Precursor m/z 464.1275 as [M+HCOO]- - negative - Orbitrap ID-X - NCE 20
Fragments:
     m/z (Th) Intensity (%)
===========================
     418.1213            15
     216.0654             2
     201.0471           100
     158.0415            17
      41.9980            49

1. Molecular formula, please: C20H19F2N3O5
2. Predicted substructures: lactam, urea, benzene ring
3. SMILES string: O=C(Nc1ccc(OC(F)F)cc1)NC1CC(=O)N(c2ccc3c(c2)OCCO3)C1
